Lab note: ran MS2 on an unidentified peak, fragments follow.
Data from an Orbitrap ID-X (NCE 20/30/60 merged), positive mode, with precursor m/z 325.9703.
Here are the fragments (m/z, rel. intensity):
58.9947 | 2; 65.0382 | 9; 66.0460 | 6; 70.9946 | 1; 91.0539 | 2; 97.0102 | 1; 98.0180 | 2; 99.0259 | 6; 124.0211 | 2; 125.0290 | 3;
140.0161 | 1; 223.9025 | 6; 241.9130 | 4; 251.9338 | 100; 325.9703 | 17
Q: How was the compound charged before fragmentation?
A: [M+H]+
Q: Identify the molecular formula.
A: C9H12INO2S
Q: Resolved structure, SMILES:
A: CCOC(=O)C(C)(C)c1csc(I)n1
